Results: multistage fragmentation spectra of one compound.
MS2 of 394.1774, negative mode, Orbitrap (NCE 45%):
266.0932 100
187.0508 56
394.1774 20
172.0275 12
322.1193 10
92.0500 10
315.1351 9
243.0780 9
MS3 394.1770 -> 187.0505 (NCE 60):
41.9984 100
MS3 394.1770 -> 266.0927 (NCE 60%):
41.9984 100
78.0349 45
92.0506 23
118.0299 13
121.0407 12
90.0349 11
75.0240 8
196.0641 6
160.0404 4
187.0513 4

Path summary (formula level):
C22H24N3O4- -(C12H17NO2)-> C10H7N2O2-
C22H24N3O4- -(C7H12O2)-> C15H12N3O2-
adduct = [M-H]-
formula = C22H25N3O4
smiles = CCOC1CC(NC(=O)c2cccc(NC(=O)c3cccnc3)c2)C12CCCO2
